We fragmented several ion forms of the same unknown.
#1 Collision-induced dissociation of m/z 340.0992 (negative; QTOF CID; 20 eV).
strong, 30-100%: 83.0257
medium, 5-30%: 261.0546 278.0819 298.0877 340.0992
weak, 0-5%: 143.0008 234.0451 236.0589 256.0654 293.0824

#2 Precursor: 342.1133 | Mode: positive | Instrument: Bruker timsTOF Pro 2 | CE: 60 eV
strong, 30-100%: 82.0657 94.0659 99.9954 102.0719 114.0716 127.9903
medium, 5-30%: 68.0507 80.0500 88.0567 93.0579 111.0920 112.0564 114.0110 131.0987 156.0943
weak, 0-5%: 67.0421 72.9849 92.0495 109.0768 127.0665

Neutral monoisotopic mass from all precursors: 341.1065 from 340.0992 as [M-H]-; 341.1060 from 342.1133 as [M+H]+.
1. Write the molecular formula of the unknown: C14H17ClFN5O2
2. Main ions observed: from the [M+H]+ precursor, 127.9903 C5H3ClNO+; 114.0716 C6H9FN+; 102.0719 C5H9FN+; 99.9954 C4H3ClN+; 82.0657 C5H8N+
3. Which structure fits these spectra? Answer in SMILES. Cc1nc(CN2CC(F)CC2CNC(=O)c2cc(Cl)c[nH]2)no1
